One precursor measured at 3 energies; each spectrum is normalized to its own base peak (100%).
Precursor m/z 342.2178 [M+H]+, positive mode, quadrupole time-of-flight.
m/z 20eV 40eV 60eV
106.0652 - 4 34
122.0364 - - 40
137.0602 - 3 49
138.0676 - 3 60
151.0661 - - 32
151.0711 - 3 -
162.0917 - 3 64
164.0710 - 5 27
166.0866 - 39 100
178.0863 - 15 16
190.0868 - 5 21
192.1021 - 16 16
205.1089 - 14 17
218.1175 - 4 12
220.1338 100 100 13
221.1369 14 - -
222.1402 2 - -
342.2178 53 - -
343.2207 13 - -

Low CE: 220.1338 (C13H18NO2+) most intense. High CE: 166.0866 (C9H12NO2+) most intense.
- Determine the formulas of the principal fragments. 220.1338 C13H18NO2+; 218.1175 C13H16NO2+; 205.1089 C12H15NO2+; 192.1021 C11H14NO2+; 190.0868 C11H12NO2+; 178.0863 C10H12NO2+; 166.0866 C9H12NO2+; 164.0710 C9H10NO2+
- Write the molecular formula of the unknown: C20H27N3O2
- SMILES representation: C1CC(NC(C)c2ccccn2)CCN1c1cc(OC)cc(OC)c1
